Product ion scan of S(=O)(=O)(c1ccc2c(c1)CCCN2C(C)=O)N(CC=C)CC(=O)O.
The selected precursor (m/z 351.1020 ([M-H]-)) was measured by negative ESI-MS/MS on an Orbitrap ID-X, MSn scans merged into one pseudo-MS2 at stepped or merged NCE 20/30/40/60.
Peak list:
41.0031 164
63.9623 39
128.0506 27
130.0662 57
132.0818 309
174.0923 538
190.0872 40
238.0541 999
293.0965 58
351.1006 75
